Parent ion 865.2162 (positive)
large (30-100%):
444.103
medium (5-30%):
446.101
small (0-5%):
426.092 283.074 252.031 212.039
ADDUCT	[2M+Na]+
NEUTRAL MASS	421.1130
FORMULA	C19H23N3O4S2
RDBE	10
INSTRUMENT	Bruker timsTOF Pro 2
COLLISION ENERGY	60 eV
CCS	275.2
